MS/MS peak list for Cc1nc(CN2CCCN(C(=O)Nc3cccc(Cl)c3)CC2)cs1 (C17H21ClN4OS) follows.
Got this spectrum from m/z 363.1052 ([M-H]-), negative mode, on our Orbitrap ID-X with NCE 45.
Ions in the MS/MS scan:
dominant [above 30% of base peak]:
98.007 [C4H4NS-], 126.011 [C6H5ClN-], 151.990 [C7H3ClNO-], 169.080 [C8H13N2S-], 210.106 [C10H16N3S-]
intermediate [5-30%]:
56.980, 74.006
